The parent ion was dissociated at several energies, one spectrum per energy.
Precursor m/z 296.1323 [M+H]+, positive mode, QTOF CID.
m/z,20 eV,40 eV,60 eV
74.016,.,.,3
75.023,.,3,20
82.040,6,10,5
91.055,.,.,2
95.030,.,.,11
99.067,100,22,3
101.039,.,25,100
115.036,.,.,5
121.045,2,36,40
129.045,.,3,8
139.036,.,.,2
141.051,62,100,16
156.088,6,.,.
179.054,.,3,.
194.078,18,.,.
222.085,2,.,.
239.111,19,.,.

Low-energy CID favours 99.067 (C3H7N4+), whereas high-energy CID favours 101.039 (C8H5+).
Assigned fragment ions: 239.111 C11H13F2N4+; 141.051 C8H7F2+; 121.045 C8H6F+; 101.039 C8H5+; 99.067 C3H7N4+; 95.030 C6H4F+; 82.040 C3H4N3+; 75.023 C6H3+. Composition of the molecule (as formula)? C13H15F2N5O. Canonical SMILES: CNC(=O)NCc1cn(C(C)c2ccc(F)cc2F)nn1.
